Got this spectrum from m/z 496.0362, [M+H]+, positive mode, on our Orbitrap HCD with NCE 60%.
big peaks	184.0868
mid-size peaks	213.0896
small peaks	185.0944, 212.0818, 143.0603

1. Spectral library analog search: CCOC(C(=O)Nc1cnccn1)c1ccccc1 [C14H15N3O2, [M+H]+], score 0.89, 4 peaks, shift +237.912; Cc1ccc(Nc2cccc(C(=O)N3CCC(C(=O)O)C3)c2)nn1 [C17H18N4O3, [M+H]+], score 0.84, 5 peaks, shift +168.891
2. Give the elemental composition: C16H10F9N3O3S
3. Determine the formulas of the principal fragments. 213.0896 C12H11N3O+; 184.0868 C11H10N3+
4. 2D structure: FC(F)(C(F)(F)C(F)(F)C(F)(F)F)S(=O)(=O)OC1=CCc2nnc(C)n2-c2ccccc21
